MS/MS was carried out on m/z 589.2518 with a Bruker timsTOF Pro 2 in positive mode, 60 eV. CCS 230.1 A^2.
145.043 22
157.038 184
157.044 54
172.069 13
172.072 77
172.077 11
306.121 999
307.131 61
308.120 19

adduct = [2M+Na]+
formula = C16H17N3O2
fragments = 306.121 C16H17N3NaO2+, 172.072 C9H11NNaO+, 157.038 C7H6N2NaO+
smiles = O=C(NCc1ccccn1)N1CCOc2ccccc2C1
